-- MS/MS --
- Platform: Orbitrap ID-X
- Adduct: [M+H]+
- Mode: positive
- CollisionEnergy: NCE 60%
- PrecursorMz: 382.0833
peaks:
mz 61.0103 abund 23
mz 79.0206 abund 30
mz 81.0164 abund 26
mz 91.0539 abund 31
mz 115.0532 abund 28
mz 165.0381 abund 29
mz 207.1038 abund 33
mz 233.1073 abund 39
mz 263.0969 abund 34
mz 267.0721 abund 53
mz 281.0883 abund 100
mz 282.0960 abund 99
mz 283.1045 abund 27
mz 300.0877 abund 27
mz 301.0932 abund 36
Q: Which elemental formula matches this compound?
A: C17H14F3N3O2S
Q: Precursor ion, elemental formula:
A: C17H15F3N3O2S+
Q: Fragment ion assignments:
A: 282.0960 C17H12F2N2+, 281.0883 C17H11F2N2+, 267.0721 C16H9F2N2+, 263.0969 C17H12FN2+, 233.1073 C16H13N2+
Q: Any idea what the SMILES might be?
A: O=S(N)(=O)c1ccc(-n2nc(C(F)(F)F)cc2-c2ccc(C)cc2)cc1
Q: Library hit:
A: celecoxib
